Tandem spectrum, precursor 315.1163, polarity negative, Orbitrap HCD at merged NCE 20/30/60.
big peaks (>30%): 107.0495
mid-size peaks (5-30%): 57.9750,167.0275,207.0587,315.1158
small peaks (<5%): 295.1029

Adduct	[M-H]-
Neutral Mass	316.1245
Candidate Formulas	C12H20F4N2OS (+1.0 ppm), C19H21ClO2 (+1.8 ppm), C16H22ClFO3 (-1.8 ppm), C17H20N2O2S (-3.1 ppm), C12H23F2O5P (-4.9 ppm); 26 CHNOPSFCl formulas within 5 ppm
Formula	C17H20N2O2S
Fragments	207.0587 C10H11N2OS-; 167.0275 C7H7N2OS-; 107.0495 C7H7O-
Rdbe	9
Groups	thioether; benzene ring; pyrimidine
Smiles	Cc1ccc(OCCCSc2nc(=O)c3c([nH]2)CCC3)cc1
